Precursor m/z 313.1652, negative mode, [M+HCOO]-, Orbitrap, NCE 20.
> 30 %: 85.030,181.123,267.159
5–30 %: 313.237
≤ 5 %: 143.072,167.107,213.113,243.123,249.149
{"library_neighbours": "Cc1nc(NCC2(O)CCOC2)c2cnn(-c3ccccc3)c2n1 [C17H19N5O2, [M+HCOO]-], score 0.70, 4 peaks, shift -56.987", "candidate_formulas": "C10H25ClN4O2 (+1.5 ppm), C15H24O4 (-1.7 ppm), C9H25N4O3P (+2.1 ppm), C16H25FS (+3.3 ppm), C8H21FN6O3 (+4.0 ppm); 7 CHNOPSFCl formulas within 5 ppm", "formula": "C15H24O4", "fragments": "267.159 C15H23O4-, 181.123 C11H17O2-, 85.030 C4H5O2-", "smiles": "CC(C)C(=O)C1(C(C)CC(=O)O)CCC(C)C(=O)C1", "name": "Acoric acid", "reported_from": "Solanum lycopersicum"}
